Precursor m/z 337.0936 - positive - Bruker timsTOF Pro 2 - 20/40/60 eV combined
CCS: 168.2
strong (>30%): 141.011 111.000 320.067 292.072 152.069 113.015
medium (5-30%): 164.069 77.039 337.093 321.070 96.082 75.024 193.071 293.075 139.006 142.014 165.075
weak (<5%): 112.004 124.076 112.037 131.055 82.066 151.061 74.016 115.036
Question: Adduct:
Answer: [M+H]+
Question: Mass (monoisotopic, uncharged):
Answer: 336.0852
Question: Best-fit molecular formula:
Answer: C14H16ClF3N2O2
Question: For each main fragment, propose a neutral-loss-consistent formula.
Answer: 320.067 C14H14ClF3NO2+, 292.072 C13H14ClF3NO+, 164.069 C7H9F3N+, 152.069 C6H9F3N+, 141.011 C7H6ClO+
Question: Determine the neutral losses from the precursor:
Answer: H3N (ammonia) to 320.067; CH3NO (formamide (or NH3 + CO)) to 292.072
Question: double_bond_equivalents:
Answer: 6
Question: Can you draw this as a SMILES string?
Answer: NC1CCC(C(F)(F)F)N(C(=O)COc2ccc(Cl)cc2)C1
